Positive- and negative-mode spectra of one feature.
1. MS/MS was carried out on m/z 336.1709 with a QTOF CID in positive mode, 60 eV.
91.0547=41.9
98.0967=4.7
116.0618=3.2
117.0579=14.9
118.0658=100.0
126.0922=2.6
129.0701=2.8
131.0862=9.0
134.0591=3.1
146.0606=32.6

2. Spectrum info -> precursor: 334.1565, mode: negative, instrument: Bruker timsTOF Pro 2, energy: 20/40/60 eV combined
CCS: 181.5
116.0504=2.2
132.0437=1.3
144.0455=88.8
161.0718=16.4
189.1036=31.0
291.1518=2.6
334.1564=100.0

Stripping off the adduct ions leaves 335.1636 from 336.1709 as [M+H]+; 335.1638 from 334.1565 as [M-H]-.
MolecularFormula: C20H21N3O2. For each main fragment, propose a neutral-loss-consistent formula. from the [M+H]+ precursor, 146.0606 C9H8NO+, 131.0862 C10H11+, 118.0658 C8H8N+, 117.0579 C8H7N+, 91.0547 C7H7+. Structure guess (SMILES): O=C1Cc2cc(CNC(=O)NCC3CC3c3ccccc3)ccc2N1.
